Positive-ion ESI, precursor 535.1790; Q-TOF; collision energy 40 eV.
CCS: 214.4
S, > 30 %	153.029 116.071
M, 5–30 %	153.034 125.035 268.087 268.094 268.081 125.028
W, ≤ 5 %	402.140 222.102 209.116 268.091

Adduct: [2M+H]+
Formula: C11H13N3O5
Precursor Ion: C22H27N6O10+
Fragments: 268.094 C11H14N3O5+; 153.029 C6H5N2O3+; 125.035 C5H5N2O2+; 116.071 C5H10NO2+
Smiles: O=C(O)CN(C(=O)Cn1ccc(=O)[nH]c1=O)C1CC1
